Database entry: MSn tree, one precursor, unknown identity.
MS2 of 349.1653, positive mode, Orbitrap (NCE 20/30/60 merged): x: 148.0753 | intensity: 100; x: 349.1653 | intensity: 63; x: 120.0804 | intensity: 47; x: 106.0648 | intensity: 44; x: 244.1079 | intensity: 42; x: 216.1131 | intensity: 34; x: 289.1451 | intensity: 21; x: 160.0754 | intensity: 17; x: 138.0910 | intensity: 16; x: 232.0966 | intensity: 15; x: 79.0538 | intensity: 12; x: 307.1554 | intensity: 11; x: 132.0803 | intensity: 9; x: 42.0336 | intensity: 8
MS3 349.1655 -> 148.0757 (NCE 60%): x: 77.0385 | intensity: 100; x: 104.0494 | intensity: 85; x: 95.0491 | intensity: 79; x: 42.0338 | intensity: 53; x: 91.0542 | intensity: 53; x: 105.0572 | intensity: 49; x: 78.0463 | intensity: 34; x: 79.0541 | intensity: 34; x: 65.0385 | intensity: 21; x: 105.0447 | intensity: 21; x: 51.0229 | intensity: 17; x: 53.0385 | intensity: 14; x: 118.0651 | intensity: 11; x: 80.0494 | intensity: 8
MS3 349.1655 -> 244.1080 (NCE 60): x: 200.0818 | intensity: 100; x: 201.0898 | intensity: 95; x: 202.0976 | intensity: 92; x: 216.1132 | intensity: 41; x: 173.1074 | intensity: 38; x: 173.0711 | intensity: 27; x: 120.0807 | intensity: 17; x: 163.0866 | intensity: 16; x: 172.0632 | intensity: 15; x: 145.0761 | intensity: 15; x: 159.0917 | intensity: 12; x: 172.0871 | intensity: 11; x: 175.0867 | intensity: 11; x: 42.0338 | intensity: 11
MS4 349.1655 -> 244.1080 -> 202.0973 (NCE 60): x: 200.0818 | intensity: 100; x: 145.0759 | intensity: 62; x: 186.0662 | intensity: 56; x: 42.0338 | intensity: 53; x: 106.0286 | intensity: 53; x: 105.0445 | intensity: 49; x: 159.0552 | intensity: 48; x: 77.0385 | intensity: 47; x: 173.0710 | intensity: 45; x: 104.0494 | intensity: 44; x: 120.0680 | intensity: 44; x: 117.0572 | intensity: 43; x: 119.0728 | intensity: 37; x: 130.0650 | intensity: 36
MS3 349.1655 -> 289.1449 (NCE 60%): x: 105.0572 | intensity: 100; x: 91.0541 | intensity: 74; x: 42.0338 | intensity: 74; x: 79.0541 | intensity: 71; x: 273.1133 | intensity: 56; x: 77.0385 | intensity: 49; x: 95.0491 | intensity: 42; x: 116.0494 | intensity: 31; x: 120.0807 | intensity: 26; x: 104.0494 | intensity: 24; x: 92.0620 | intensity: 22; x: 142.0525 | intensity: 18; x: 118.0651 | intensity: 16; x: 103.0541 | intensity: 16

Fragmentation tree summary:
C20H21N4O2+ -(C11H11N3O)-> C9H10NO+
C20H21N4O2+ -(C7H7N)-> C13H14N3O2+ -(C2H2O)-> C11H12N3O+
C20H21N4O2+ -(C2H4O2)-> C18H17N4+
{"adduct": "[M+H]+", "formula": "C20H20N4O2", "class": "Organoheterocyclic compounds > Pyrrolidines > Phenylpyrrolidines", "smiles": "CN(C)c1cccc(-c2nc(C3CC(=O)N(c4ccccc4)C3)no2)c1"}
